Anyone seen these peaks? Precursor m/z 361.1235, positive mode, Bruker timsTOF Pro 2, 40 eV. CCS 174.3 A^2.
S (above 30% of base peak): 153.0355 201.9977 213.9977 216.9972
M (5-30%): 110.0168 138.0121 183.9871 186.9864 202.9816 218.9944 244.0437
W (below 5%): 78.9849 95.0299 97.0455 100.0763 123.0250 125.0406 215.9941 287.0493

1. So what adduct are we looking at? [M+H]+
2. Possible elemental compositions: C15H21FN2O5S (+2.0 ppm), C9H19F6N4O2P (+3.4 ppm), C18H23F3S2 (-8.6 ppm), C19H21O5P (+9.9 ppm); 106 CHNOPSFCl formulas within 10 ppm
3. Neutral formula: C15H21FN2O5S
4. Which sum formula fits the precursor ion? C15H22FN2O5S+
5. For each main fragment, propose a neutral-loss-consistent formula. 216.9972 C8H6FO4S+; 213.9977 C8H5FNO3S+; 202.9816 C7H4FO4S+; 201.9977 C7H5FNO3S+; 186.9864 C7H4FO3S+; 153.0355 C8H6FO2+; 138.0121 C7H3FO2+; 110.0168 C6H3FO+
6. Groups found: ester, amide, methoxy, sulfonamide, benzene ring, aryl fluoride
7. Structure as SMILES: CCN(CC(=O)NC(C)C)S(=O)(=O)c1cccc(F)c1C(=O)OC
